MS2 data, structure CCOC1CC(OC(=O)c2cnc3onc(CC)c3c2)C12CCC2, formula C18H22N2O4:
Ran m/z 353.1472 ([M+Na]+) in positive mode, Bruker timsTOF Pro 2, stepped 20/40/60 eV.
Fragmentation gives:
strong (>30%): 353.1488 91.0546
medium (5-30%): 227.1086 227.1044 195.0815 112.1113 83.0843
CCS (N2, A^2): 194.7
